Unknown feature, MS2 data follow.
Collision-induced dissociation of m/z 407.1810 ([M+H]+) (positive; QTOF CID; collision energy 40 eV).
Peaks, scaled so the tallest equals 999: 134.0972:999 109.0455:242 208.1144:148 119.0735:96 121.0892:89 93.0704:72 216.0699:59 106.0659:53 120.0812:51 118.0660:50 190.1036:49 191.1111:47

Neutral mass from [M+H]+: 407.1810 - 1.0073 = 406.1737 Da.
Filtering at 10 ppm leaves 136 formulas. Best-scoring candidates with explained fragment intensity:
C21H25ClF2N4 +0.4 ppm, 100%
C16H22F4N6O2 -0.8 ppm, 100%
C19H21F3N6O +2.0 ppm, 100%
C21H27FN2O3S +2.7 ppm, 100%
C21H25ClF2N4 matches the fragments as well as C21H27FN2O3S; still, the formula is C21H27FN2O3S (+2.7 ppm, RDBE 9).
Breaking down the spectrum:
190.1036 C12H13FN+, loss of C9H15NO3S
120.0812 C8H10N+, loss of C13H18FNO3S
109.0455 C7H6F+, loss of C14H22N2O3S; fluorobenzyl
93.0704 C7H9+, loss of C14H19FN2O3S
Substructures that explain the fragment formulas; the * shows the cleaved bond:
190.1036 *CC1(Cc2ccc(F)cc2)CCN(*)C1
109.0455 *Cc1ccc(F)cc1
Everything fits Cc1ccc(S(=O)(=O)N2CCC(CO)(Cc3ccc(F)cc3)C2)cc1N(C)C, a C21H27FN2O3S molecule.
